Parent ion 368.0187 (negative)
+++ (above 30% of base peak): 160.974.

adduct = [M-H]-
neutral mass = 369.0260
formula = C16H16ClNO3S2
fragments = 160.974 C5H5O2S2-
smiles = CS(=O)(=O)c1ccc(C(=O)NC2CC(c3cccc(Cl)c3)C2)s1
instrument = Bruker timsTOF Pro 2
collision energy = 20 eV
ccs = 215.1
